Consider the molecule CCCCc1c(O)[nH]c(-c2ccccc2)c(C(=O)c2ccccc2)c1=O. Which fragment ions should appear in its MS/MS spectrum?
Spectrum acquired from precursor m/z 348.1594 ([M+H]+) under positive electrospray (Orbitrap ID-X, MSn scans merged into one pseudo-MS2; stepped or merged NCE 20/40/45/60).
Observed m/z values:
51.0229 / 6 | 57.0697 / 18 C4H9+ | 77.0385 / 3 C6H5+ | 95.0490 / 5 | 105.0333 / 36 C7H5O+ | 125.0595 / 13 | 210.0550 / 5 C13H8NO2+ | 226.0501 / 2 C13H8NO3+ | 250.0863 / 11 C16H12NO2+ | 270.1126 / 25 C16H16NO3+ | 348.1588 / 100 C22H22NO3+
